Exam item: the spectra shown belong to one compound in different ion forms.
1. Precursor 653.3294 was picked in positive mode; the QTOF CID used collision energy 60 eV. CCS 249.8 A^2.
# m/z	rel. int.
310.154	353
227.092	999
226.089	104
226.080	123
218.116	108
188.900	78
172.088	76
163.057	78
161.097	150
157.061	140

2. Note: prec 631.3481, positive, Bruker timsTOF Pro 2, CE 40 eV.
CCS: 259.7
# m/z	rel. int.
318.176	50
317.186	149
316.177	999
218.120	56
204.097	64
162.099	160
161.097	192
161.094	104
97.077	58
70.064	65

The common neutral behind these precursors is 315.1701 from 653.3294 as [2M+Na]+; 315.1704 from 631.3481 as [2M+H]+.
1. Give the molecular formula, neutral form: C16H21N5O2
2. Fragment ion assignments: from the [2M+Na]+ precursor, 161.097 C11H13O+
3. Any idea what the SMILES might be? COc1ccc(C2CCCN2C(=O)Cn2nnnc2CC)cc1
